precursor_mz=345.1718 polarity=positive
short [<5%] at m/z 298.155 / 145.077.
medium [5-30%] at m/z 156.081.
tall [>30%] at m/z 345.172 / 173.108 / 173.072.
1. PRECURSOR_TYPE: [M+H]+
2. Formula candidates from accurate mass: C21H20N4O (+2.4 ppm), C21H28S2 (+3.7 ppm), C10H20N10O4 (-6.9 ppm); 51 CHNOPSFCl formulas within 10 ppm
3. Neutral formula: C21H20N4O
4. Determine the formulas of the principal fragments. 173.108 C11H13N2+; 173.072 C10H9N2O+; 156.081 C11H10N+
5. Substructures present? amide; benzene ring; pyridine; imidazole
6. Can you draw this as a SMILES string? Cc1cccn2cc(CC(=O)NCCc3cccc4cccnc34)nc12
7. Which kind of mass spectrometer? Bruker timsTOF Pro 2
8. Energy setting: 20 eV
9. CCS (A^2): 185.9
